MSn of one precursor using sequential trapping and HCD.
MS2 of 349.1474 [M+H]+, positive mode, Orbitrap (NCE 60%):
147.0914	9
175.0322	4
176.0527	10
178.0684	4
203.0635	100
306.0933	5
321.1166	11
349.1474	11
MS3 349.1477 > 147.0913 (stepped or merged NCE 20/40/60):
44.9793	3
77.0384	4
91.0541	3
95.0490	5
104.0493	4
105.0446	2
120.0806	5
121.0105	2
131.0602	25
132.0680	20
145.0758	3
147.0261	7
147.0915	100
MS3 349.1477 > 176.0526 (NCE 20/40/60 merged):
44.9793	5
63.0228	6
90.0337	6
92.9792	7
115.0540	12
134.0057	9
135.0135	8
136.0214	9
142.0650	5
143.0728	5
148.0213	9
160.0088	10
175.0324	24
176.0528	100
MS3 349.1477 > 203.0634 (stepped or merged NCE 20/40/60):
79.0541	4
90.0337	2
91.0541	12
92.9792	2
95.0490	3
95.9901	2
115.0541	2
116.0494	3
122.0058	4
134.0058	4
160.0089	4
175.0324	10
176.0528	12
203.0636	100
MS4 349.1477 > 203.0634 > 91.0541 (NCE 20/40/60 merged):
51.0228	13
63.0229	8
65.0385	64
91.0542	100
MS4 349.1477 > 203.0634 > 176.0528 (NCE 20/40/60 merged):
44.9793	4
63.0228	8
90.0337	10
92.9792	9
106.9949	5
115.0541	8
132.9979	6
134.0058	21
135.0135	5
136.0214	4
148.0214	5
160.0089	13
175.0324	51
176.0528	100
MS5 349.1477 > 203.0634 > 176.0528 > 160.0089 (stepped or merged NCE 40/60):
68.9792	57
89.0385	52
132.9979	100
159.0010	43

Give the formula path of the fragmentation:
C20H21N4S+ -(C11H10N2S)-> C9H11N2+
C20H21N4S+ -(C9H10N2)-> C11H11N2S+ -(CHN)-> C10H10NS+
{"formula": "C20H20N4S", "smiles": "Cc1nc(-n2cnc3cc(C)c(C)cc32)c2c3c(sc2n1)CCCC3"}
